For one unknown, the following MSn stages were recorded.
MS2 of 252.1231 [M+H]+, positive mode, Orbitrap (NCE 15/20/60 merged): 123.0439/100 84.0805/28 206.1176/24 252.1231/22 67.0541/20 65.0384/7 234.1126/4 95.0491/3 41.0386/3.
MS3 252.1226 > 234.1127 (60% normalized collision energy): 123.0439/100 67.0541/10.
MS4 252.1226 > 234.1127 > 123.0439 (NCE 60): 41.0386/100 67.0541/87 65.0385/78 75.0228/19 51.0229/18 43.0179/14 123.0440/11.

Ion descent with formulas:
C13H18NO4+ -(H2O)-> C13H16NO3+ -(C6H9NO)-> C7H7O2+
1. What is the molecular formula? C13H17NO4
2. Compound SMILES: Cc1cc(C)c(C(=O)N2CCCCC2C(=O)O)o1
